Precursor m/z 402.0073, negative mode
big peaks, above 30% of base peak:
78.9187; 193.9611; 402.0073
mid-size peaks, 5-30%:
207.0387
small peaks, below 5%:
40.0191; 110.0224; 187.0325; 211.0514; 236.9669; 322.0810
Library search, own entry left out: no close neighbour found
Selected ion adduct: [M-H]-
Formula: C15H13BrF3N3O2
Compound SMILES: O=C(NC1CCN(CC(F)(F)F)C1=O)c1[nH]c2ccccc2c1Br
Proper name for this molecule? 3-bromo-N-[2-oxo-1-(2,2,2-trifluoroethyl)pyrrolidin-3-yl]-1H-indole-2-carboxamide
Instrument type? Orbitrap ID-X, MSn scans merged into one pseudo-MS2
Energy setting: merged NCE 20/30/40/60
